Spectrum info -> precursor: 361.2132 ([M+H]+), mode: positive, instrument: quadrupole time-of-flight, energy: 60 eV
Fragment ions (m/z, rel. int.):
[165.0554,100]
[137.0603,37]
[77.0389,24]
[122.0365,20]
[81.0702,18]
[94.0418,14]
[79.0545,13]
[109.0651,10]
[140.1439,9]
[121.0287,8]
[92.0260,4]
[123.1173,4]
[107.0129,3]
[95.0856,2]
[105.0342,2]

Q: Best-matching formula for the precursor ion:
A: C20H29N2O4+
Q: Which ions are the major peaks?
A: 165.0554 C9H9O3+, 137.0603 C8H9O2+, 77.0389 C6H5+
Q: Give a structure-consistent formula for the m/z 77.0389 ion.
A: C6H5+
Q: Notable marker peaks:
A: 77.0389 = phenyl
Q: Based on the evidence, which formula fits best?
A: C20H28N2O4
Q: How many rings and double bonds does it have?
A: 8
Q: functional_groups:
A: amide, methoxy, benzene ring, pyrrolidine
Q: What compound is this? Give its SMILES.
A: COc1ccc(C(=O)NCC(=O)N2CCCC2C2CCCC2)cc1OC
